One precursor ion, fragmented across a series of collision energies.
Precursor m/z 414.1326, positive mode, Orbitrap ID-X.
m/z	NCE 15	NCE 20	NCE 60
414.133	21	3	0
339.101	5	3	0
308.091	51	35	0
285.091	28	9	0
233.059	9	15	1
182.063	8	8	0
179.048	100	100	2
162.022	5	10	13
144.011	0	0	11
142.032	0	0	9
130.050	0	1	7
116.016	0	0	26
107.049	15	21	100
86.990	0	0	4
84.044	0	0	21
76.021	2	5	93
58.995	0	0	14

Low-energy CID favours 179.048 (C5H11N2O3S+), whereas high-energy CID favours 107.049 (C7H7O+).
Adduct: [M+H]+
Fragments: 308.091 C10H18N3O6S+; 285.091 C12H17N2O4S+; 233.059 C8H13N2O4S+; 179.048 C5H11N2O3S+; 162.022 C5H8NO3S+; 144.011 C5H6NO2S+; 116.016 C4H6NOS+; 107.049 C7H7O+
Formula: C17H23N3O7S
Class: Organic acids and derivatives > Carboxylic acids and derivatives
Smiles: N(C(=O)CCC(N)C(=O)O)C(CSCc1ccc(O)cc1)C(=O)NCC(=O)O
Name: S-(4-Hydroxybenzyl)glutathione
